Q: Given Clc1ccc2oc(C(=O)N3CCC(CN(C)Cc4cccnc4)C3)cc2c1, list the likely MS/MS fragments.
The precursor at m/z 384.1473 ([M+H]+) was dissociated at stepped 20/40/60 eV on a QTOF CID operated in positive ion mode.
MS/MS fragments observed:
strong (>30%): 94.066 [C6H8N+] 384.147 [C21H23ClN3O2+]
medium (5-30%): 92.050 [C6H6N+] 135.093 [C8H11N2+] 178.990 [C9H4ClO2+] 260.048 [C14H11ClNO2+] 291.089 [C15H16ClN2O2+]
weak (<5%): 123.000 [C7H4Cl+]
